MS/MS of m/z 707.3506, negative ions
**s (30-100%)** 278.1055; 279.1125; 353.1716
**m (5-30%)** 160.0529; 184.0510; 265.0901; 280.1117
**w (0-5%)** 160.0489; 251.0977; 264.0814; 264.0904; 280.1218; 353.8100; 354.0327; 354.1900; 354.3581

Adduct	[2M-H]-
Neutral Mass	354.1804
Formula	C18H22N6O2
Smiles	CN1CCOC(CNc2nc3ccccc3c(=O)[nH]2)C1c1cncn1C
Instrument	Bruker timsTOF Pro 2
Collision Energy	60 eV
Ccs	262.5
